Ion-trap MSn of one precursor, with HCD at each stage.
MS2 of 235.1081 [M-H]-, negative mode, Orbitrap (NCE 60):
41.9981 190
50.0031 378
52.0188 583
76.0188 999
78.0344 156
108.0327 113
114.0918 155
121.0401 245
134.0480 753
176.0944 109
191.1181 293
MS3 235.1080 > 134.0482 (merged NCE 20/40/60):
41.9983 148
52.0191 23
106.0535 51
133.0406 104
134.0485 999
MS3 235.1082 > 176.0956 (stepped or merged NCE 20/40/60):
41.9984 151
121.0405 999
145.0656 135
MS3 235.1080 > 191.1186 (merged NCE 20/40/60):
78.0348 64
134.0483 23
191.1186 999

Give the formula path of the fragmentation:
C12H15N2O3- -(C5H9O2)-> C7H6N2O-
C12H15N2O3- -(C2H3O2)-> C10H12N2O-
C12H15N2O3- -(CO2)-> C11H15N2O-
Q: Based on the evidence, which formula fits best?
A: C12H16N2O3
Q: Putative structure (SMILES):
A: CC(C)(C)CNC(=O)c1ccc(C(=O)O)cn1
